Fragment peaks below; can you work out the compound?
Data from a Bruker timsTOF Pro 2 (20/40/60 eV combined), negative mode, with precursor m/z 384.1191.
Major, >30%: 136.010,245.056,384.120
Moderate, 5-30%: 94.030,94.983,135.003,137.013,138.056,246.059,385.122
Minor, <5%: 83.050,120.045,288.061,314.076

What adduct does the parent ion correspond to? [M-H]-. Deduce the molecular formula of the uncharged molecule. C20H20FN3O2S. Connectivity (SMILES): Cc1nn(Cc2ccc(F)cc2)c2sc(C(=O)NC3CC34CC(O)C4)cc12. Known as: 1-[(4-fluorophenyl)methyl]-N-{5-hydroxyspiro[2.3]hexan-1-yl}-3-methyl-1H-thieno[2,3-c]pyrazole-5-carboxamide.
